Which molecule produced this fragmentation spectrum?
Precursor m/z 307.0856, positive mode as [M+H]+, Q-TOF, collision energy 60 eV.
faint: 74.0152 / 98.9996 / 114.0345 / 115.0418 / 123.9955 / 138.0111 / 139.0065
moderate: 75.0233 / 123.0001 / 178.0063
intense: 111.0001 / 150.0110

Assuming [M+H]+, subtracting the adduct gives 307.0856 - 1.0073 = 306.0783 Da for the neutral.
Elemental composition C15H15ClN2O3 (+3.9 ppm, RDBE 9), picked from 66 formulas within 10 ppm.
Annotated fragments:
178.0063 C9H5ClNO+, loss of C6H11NO2
150.0110 C8H5ClN+, loss of C7H11NO3
111.0001 C6H4Cl+, loss of C9H12N2O3
75.0233 C6H3+, loss of C9H13ClN2O3
74.0152 C6H2+, loss of C9H14ClN2O3
So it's Cc1onc(-c2cccc(Cl)c2)c1C(=O)N1CC(C)(O)C1, which fits C15H15ClN2O3.
